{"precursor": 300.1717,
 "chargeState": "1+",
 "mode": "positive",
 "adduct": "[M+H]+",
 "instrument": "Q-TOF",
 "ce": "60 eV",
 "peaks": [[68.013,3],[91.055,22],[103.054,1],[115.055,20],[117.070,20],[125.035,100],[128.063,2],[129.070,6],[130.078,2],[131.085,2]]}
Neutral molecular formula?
C17H21N3O2
Substructures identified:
amide; phenol; benzene ring; pyrrolidine; pyrazole
What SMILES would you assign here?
Cn1nc(C(=O)N2CC(c3ccccc3)CC2(C)C)cc1O
